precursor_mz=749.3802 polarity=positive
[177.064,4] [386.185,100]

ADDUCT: [2M+Na]+
FORMULA: C22H25N3O2
PRECURSOR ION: C44H50N6NaO4+
GROUPS: amide; urea; benzene ring; pyrrolidine
NAME: 4-(naphthalen-1-yl)-N-[2-oxo-2-(pyrrolidin-1-yl)ethyl]-1,2,3,6-tetrahydropyridine-1-carboxamide
SMILES: O=C(CNC(=O)N1CC=C(c2cccc3ccccc23)CC1)N1CCCC1
INSTRUMENT: Bruker timsTOF Pro 2
COLLISION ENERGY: 40 eV
CCS: 277.6
